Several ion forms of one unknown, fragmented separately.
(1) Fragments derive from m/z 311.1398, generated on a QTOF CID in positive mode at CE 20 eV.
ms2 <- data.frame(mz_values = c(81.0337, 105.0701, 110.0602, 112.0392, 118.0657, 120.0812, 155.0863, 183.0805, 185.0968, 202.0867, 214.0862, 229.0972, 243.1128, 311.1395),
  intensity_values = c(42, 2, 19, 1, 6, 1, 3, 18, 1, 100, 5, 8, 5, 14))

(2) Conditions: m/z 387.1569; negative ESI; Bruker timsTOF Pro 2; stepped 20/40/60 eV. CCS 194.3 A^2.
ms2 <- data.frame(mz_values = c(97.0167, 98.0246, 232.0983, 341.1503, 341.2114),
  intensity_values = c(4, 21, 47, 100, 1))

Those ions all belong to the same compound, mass 342.1587 from 311.1398 as [M+H-CH3OH]+, 342.1587 from 387.1569 as [M+HCOO]-.
1. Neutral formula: C19H22N2O4
2. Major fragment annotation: from the [M+HCOO]- precursor, 341.1503 C19H21N2O4-; 232.0983 C13H14NO3-; 98.0246 C4H4NO2-; 97.0167 C4H3NO2-
3. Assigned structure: COCc1ccccc1CNC(=O)C1CC(=O)N(Cc2ccco2)C1
